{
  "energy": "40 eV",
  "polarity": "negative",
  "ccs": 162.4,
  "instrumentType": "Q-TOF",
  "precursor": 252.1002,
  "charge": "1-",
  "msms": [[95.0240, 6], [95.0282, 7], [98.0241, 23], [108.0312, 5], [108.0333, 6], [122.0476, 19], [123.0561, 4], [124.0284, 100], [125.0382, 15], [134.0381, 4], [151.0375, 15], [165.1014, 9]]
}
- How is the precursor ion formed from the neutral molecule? [M-H]-
- Suggest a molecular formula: C11H15N3O4
- Translate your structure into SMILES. CC(C)CC(NC(=O)c1ccc(=O)[nH]n1)C(=O)O
- Which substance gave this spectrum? (2S)-4-methyl-2-[(6-oxo-1,6-dihydropyridazin-3-yl)formamido]pentanoic acid
